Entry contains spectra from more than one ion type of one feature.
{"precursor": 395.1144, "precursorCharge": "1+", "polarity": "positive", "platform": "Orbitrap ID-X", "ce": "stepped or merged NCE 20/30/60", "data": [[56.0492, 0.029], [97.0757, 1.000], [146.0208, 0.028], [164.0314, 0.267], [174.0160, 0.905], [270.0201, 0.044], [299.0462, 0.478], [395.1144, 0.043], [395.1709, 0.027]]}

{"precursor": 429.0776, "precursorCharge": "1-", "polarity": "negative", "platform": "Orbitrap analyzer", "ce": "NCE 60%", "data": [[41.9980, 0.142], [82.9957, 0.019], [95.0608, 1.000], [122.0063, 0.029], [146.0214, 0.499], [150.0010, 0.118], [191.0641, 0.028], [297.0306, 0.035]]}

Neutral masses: 394.1071 from 395.1144 as [M+H]+, 394.1082 from 429.0776 as [M+Cl]-.
1. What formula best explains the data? C18H17F3N4OS
2. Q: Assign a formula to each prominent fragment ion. from the [M+Cl]- precursor, 41.9980 CNO-
3. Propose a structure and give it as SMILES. Cc1cc(C)n(C(CNC(=O)c2ccc(C(F)(F)F)nc2)c2ccsc2)n1
